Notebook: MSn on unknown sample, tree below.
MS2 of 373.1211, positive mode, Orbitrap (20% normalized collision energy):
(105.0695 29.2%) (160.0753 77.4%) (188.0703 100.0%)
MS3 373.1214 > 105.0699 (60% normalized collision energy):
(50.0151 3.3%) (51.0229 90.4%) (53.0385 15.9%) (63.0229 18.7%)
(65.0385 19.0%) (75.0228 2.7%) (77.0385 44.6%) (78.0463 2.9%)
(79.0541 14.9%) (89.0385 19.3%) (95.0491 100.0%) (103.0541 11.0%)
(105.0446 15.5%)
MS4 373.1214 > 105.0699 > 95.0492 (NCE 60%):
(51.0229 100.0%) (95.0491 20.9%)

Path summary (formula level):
C19H21N2O4S+ -(C11H12N2O4S)-> C8H9+
{"adduct": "[M+H]+", "formula": "C19H20N2O4S", "smiles": "Cc1ccccc1CS(=O)(=O)NC(=O)CN1CCc2ccccc2C1=O"}
